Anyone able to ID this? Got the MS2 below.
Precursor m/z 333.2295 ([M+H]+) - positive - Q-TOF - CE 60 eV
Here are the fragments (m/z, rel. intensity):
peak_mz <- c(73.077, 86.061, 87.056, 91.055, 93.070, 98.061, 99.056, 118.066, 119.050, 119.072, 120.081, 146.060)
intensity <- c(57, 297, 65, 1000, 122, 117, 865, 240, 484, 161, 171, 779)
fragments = 146.060 C9H8NO+; 99.056 C4H7N2O+; 91.055 C7H7+
formula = C18H28N4O2
rdbe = 7
smiles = CCN(CC)Cc1ccc(CNC(=O)N2CCNC(=O)CC2)cc1
